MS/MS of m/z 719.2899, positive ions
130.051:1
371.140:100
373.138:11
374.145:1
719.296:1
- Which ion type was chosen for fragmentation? [2M+Na]+
- Write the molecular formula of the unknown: C18H24N2O3S
- Annotated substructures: sulfonamide; benzene ring; pyridine
- Inferred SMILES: CC(C)c1cc(S(=O)(=O)Nc2cccc(C)n2)c(OCC)cc1C
- MS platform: Bruker timsTOF Pro 2
- Collision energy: stepped 20/40/60 eV
- Collision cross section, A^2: 272.6
